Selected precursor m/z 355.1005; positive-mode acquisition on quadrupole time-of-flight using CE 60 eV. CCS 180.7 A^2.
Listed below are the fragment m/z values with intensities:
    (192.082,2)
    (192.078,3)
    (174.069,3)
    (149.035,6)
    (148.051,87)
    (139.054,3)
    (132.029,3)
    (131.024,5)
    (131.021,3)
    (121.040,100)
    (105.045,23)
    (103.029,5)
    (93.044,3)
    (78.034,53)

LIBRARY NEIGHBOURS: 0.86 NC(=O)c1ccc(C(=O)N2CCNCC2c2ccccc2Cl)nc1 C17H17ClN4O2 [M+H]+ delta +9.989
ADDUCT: [M+H]+
NEUTRAL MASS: 354.0940
FORMULA: C15H13F3N4O3
GROUPS: amide; pyridine; trifluoromethyl
SMILES: NC(=O)c1ccc(C(=O)NCCOc2ccc(C(F)(F)F)cn2)nc1
NAME: N2-(2-{[5-(trifluoromethyl)pyridin-2-yl]oxy}ethyl)pyridine-2,5-dicarboxamide
